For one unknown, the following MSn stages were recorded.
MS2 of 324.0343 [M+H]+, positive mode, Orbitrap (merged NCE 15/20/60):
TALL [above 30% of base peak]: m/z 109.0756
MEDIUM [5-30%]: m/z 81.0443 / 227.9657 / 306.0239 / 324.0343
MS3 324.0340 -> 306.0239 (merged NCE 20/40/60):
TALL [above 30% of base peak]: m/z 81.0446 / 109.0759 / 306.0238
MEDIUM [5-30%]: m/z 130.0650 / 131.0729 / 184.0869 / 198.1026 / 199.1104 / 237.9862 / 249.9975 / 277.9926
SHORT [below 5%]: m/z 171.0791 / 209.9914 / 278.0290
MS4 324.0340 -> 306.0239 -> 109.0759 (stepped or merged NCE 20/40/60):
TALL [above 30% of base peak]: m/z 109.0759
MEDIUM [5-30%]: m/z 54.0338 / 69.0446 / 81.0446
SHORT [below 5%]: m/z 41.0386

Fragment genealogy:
C13H15BrN3O2+ -(H2O)-> C13H13BrN3O+ -(C7H4BrNO)-> C6H9N2+
- Give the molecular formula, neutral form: C13H14BrN3O2
- Report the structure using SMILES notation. O=C(O)c1cc(Br)cc(NCCCn2cccn2)c1
